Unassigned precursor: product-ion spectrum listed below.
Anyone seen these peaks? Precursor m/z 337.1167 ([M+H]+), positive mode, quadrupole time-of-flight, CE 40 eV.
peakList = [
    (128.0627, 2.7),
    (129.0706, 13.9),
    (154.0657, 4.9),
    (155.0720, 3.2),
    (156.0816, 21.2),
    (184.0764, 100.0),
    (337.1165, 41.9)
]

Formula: C17H15F3N2O2
Structure, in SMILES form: O=C(c1cncc(-c2ccccc2)c1)N1CCC(O)(C(F)(F)F)C1
